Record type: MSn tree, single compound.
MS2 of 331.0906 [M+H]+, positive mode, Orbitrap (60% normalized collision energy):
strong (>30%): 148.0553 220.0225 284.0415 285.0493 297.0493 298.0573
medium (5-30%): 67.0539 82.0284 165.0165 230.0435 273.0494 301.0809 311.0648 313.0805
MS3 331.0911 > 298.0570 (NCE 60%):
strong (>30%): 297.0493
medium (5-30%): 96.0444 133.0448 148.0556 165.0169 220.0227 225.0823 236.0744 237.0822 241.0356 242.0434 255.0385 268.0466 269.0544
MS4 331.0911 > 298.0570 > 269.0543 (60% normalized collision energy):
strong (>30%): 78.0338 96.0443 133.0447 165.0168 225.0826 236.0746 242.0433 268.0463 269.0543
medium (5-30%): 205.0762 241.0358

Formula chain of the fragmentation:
C17H16FN2O2S+ -(CH5O)-> C16H11FN2OS+ -(CHO)-> C15H10FN2S+
Formula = C17H15FN2O2S
Smiles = O=c1[nH]c(C2CCOCC2)nc2cc(-c3ccc(F)cc3)sc12
